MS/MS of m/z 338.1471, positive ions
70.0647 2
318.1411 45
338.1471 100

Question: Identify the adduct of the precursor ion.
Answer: [M+H]+
Question: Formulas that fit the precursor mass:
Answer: C11H20FN5O6 (+0.2 ppm), C15H23N5S2 (+1.0 ppm), C17H18F3N3O (-1.1 ppm); 22 CHNOPSFCl formulas within 5 ppm
Question: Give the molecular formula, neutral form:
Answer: C17H18F3N3O
Question: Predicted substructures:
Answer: amide, benzene ring, imidazole, trifluoromethyl
Question: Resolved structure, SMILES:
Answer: O=C(CCc1ccc(C(F)(F)F)cc1)N1CC(Cn2ccnc2)C1
Question: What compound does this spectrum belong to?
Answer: 1-{3-[(1H-imidazol-1-yl)methyl]azetidin-1-yl}-3-[4-(trifluoromethyl)phenyl]propan-1-one
Question: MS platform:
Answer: Orbitrap ID-X
Question: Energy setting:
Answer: NCE 20%
